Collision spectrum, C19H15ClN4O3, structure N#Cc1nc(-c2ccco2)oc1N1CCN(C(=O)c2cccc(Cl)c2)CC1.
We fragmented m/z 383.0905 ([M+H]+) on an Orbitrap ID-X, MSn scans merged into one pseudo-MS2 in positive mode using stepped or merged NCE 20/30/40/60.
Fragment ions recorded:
51.023|0.03
53.002|0.03
74.015|0.05
75.023|0.63
84.984|0.05
93.033|0.04
110.999|0.19
129.010|0.37
138.994|1.00
139.006|0.48
182.037|0.10
383.090|0.11
